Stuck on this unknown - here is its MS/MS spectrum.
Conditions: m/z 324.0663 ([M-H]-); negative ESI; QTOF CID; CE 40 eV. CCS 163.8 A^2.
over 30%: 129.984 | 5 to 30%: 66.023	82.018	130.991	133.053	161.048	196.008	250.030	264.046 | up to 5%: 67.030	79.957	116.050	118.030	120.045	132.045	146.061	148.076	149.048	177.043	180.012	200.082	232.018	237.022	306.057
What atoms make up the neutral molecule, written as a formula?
C13H15N3O5S
SMILES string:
COc1ccc(CCC(=O)O)cc1NS(=O)(=O)c1cn[nH]c1
Assigned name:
3-[4-methoxy-3-(1H-pyrazole-4-sulfonamido)phenyl]propanoic acid
